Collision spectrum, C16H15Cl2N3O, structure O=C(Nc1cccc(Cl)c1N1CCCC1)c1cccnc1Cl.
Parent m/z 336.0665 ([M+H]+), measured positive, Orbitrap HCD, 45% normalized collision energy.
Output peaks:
intense [above 30% of base peak]: 139.9894
moderate [5-30%]: 126.0101; 195.0681; 282.0796
faint [below 5%]: 159.0912; 193.0524
